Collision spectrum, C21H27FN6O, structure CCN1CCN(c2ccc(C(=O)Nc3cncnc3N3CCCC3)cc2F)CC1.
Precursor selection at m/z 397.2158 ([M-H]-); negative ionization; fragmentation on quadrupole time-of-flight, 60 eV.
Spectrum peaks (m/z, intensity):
75.0242	28 (C6H3-)
90.0351	97 (C6H4N-)
104.0503	14 (C7H6N-)
116.0507	35 (C8H6N-)
118.0667	26 (C8H8N-)
119.0363	41 (C5H3N4-)
130.0660	28 (C9H8N-)
159.0928	27 (C10H11N2-)
161.0471	22 (C7H5N4O-)
187.1245	89 (C12H15N2-)
189.0770	14 (C9H9N4O-)
207.1316	30 (C12H16FN2-)
241.0539	21 (C12H6FN4O-)
312.1279	100 (C16H15FN5O-)
325.1591	14 (C17H18FN6-)
351.1724	13 (C19H20FN6-)
CCS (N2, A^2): 209.3
